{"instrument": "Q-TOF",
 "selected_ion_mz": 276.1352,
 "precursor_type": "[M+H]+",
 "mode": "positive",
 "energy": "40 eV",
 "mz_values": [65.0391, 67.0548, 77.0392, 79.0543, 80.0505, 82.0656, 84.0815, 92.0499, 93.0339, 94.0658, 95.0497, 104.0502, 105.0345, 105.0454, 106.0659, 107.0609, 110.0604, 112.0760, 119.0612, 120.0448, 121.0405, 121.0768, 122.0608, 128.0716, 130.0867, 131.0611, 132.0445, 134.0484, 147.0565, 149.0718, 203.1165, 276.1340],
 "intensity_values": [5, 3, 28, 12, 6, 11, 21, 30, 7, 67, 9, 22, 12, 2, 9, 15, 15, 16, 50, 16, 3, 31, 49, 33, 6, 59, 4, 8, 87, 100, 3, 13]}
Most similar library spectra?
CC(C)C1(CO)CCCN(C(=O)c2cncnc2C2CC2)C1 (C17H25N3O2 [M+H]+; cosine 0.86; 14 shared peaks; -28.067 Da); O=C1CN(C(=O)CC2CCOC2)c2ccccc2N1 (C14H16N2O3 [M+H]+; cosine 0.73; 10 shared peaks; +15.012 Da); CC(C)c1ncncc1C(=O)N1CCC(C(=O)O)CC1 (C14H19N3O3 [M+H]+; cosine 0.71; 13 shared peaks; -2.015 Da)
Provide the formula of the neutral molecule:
C14H17N3O3
Deduced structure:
O=C(O)C1CCCN(C(=O)c2cncnc2C2CC2)C1
